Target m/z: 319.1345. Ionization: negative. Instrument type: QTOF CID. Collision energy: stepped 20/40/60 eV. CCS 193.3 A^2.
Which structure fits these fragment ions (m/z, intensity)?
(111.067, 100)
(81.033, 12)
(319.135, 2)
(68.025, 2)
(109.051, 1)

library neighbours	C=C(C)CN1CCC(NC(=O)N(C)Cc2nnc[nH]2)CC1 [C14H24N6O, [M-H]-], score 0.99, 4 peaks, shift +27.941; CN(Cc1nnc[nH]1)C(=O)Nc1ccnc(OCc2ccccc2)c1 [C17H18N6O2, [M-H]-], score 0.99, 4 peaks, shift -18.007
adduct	[M-H]-
formula	C14H20N6OS
precursor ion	C14H19N6OS-
fragments	111.067 C4H7N4-
smiles	CN(Cc1nnc[nH]1)C(=O)Nc1ncc(C2CCCCC2)s1
